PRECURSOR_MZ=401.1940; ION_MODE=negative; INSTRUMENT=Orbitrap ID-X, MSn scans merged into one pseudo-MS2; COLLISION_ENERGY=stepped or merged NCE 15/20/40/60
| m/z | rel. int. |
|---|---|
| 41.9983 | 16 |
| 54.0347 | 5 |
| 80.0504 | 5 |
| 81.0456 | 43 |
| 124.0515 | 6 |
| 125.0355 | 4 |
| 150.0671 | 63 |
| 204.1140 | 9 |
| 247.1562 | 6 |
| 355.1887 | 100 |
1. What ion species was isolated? [M+HCOO]-
2. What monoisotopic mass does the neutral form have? 356.1961
3. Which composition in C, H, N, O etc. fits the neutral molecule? C18H24N6O2
4. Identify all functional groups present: amide, piperazine, pyrazole
5. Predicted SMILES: Cc1cn[nH]c1C(=O)N1CCN(C(=O)c2[nH]ncc2C)C2CCCCC21
